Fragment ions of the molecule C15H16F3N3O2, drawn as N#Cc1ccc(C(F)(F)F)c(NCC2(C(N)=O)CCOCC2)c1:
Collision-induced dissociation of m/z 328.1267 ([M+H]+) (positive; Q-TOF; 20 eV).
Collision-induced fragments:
[85.065:0.03]; [113.060:0.05]; [179.042:0.08]; [199.049:1.00]; [261.085:0.04]; [283.106:0.05]; [291.095:0.11]; [311.101:0.38]; [328.127:0.06]
CCS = 170.1
